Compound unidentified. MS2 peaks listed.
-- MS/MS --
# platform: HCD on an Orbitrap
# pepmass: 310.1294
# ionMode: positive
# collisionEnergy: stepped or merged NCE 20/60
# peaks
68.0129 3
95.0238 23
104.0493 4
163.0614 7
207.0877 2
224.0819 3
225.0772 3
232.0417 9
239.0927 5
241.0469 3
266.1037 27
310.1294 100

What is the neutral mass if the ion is [M+H]+? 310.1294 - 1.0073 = 309.1221 Da.
With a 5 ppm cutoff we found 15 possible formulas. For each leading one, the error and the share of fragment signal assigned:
C11H16ClN9 +1.3 ppm, 56%
C16H15N5O2 -1.5 ppm, 86%
C8H17ClFN9O -2.4 ppm, 74%
C11H15F4N5O +2.8 ppm, 76%
Top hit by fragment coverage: C16H15N5O2 [-1.5 ppm, RDBE 12]
Working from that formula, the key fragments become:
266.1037 C14H12N5O+, loss of C2H4O
225.0772 C12H9N4O+, loss of C4H7NO
Parts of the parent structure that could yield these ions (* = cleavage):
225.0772 *c1ncc2c(=O)nc(-c3ccccc3)[nH]c2n1
The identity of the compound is O=c1nc(-c2ccccc2)[nH]c2nc(N3CCOCC3)ncc12, formula C16H15N5O2.
